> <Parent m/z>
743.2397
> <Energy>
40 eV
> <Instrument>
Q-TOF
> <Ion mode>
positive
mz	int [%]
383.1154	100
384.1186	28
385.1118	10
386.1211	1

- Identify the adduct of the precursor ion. [2M+Na]+
- Formula: C17H20N4O3S
